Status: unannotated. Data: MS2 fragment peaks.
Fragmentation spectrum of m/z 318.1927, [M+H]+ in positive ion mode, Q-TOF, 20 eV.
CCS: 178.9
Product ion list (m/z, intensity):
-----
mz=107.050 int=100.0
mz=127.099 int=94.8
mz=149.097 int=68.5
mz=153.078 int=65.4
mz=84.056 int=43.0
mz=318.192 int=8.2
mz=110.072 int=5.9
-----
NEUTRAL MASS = 317.1852
PRECURSOR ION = C16H24N5O2+
FRAGMENTS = 153.078 C6H9N4O+; 149.097 C10H13O+; 127.099 C5H11N4+; 110.072 C5H8N3+; 107.050 C7H7O+; 84.056 C3H6N3+
DIAGNOSTIC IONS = 107.050 = hydroxybenzyl
FORMULA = C16H23N5O2
RDBE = 8
GROUPS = urea; benzene ring
NAME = 3-[1-(4-methyl-4H-1,2,4-triazol-3-yl)ethyl]-1-{[4-(propan-2-yloxy)phenyl]methyl}urea
SMILES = CC(C)Oc1ccc(CNC(=O)NC(C)c2nncn2C)cc1
